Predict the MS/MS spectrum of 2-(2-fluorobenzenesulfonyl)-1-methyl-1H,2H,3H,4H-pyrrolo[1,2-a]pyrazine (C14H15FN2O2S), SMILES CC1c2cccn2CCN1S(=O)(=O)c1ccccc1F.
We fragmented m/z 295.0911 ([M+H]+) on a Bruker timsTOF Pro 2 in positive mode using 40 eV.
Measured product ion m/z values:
80.0497 12
93.0576 8
94.0654 100
95.0295 41
106.0655 19
107.0733 23
111.0245 8
120.0814 7
121.0764 58
123.0356 8
135.0918 23
158.9911 41
Collision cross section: 160.0
